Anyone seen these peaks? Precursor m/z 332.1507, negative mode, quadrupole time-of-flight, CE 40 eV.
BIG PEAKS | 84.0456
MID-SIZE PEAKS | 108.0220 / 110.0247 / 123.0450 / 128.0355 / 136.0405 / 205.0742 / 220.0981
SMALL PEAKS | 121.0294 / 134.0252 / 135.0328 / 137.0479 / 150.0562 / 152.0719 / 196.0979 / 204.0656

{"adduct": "[M-H]-", "formula": "C18H23NO5", "smiles": "COc1cccc(CNC(=O)C2CC2C(=O)O)c1OC1CCCC1"}
